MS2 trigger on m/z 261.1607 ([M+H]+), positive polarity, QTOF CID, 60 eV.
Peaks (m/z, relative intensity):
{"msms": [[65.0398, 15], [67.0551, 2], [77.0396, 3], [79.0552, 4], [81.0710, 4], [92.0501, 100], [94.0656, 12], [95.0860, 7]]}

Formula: C15H20N2O2
Groups: carboxylic acid; tertiary amine; pyridine; pyrrolidine
Smiles: O=C(O)C1CC2CCCCC2N1Cc1cccnc1
